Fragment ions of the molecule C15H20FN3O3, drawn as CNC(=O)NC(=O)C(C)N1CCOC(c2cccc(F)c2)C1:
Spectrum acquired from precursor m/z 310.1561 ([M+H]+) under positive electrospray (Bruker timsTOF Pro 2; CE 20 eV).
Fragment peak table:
        mz  Intensity
  181.0907          3
  208.1138         21
  251.1196         11
  253.1353          7
  279.1146        100
  310.1564          2
